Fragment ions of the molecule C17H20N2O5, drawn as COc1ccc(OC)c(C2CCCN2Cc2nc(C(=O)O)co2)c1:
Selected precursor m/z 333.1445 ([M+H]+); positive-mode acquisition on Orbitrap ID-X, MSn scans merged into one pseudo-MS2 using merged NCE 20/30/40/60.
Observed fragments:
| m/z | rel. int. |
|---|---|
| 65.0385 | 6 |
| 78.0463 | 10 |
| 91.0542 | 13 |
| 95.0491 | 5 |
| 114.0186 | 5 |
| 121.0648 | 36 |
| 123.0804 | 7 |
| 137.0598 | 5 |
| 139.0754 | 8 |
| 145.0648 | 3 |
| 149.0597 | 3 |
| 151.0754 | 38 |
| 160.0883 | 7 |
| 161.0598 | 5 |
| 176.0834 | 6 |
| 191.1067 | 27 |
| 195.0765 | 7 |
| 203.1067 | 8 |
| 220.1334 | 100 |
| 333.1444 | 13 |
